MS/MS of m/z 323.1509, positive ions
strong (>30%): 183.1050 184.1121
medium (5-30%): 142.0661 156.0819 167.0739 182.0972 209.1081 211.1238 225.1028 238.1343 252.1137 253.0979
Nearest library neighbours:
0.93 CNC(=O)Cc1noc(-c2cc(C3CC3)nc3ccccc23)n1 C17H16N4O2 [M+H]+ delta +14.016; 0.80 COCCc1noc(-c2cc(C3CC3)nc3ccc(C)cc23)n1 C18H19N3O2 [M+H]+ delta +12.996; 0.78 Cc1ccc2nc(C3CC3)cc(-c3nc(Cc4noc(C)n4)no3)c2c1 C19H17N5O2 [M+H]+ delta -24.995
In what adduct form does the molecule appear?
[M+H]+
Which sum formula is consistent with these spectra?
C18H18N4O2
Output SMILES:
CNC(=O)Cc1noc(-c2cc(C3CC3)nc3ccc(C)cc23)n1
MS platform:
Bruker timsTOF Pro 2
Which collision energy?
40 eV
Collision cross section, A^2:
182.7
